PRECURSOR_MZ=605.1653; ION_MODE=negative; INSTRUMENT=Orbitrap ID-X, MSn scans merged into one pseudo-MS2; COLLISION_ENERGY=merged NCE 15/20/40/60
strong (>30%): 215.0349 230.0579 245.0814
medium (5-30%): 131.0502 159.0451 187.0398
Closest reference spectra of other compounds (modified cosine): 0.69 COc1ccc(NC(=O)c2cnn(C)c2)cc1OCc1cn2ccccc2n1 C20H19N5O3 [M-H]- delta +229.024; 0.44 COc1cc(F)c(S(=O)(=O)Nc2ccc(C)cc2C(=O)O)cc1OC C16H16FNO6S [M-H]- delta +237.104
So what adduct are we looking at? [M+Cl]-
Monoisotopic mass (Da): 570.1949
Formulas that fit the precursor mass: C20H31Cl2F3N10O2 (-0.3 ppm), C26H34O14 (+1.8 ppm), C26H42ClF2O3PS2 (-1.9 ppm), C20H41ClFN2O9PS (+2.8 ppm); 327 CHNOPSFCl formulas within 5 ppm
Elemental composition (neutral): C26H34O14
Give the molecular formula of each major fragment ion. 245.0814 C14H13O4-; 230.0579 C13H10O4-
Into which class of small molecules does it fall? Organooxygen compounds
Natural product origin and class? Polyketides / Naphthalenes / Naphthalenes and derivatives
Assigned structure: OC1C(Oc2cc(OC)cc3cc(C)c(C(C)=O)c(O)c23)OC(COC2OC(CO)C(O)C(O)C2O)C(O)C1O
Identity: Torachrysone gentiobioside
